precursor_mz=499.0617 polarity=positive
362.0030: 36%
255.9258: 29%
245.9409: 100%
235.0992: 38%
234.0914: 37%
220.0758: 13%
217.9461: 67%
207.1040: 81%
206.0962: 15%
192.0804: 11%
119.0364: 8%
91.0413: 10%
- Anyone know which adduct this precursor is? [M+H]+
- State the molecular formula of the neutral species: C22H19IN4O2
- What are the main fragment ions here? 362.0030 C16H13INO+, 245.9409 C7H5INO+, 234.0914 C16H12NO+, 217.9461 C6H5IN+, 207.1040 C15H13N+
- Name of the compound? N-(2-(2,4-dimethylphenyl)-6-iodo-4-oxo-1,4-dihydro-3(2H)-quinazolinyl)isonicotinamide
- Structure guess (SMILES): Cc1ccc(C2Nc3ccc(I)cc3C(=O)N2NC(=O)c2ccncc2)c(C)c1
- Instrument: Orbitrap ID-X
- Collision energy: 60% (normalized)
